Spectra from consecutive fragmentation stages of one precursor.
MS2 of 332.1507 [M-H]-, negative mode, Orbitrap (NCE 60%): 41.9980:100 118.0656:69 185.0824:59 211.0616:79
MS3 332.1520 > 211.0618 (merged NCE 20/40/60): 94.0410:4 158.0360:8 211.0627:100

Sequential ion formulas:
C19H18N5O- -(C8H11N)-> C11H7N4O-
{"formula": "C19H19N5O", "smiles": "Cc1cncc(CCC(=O)Nc2ccc(Nc3ncccn3)cc2)c1"}
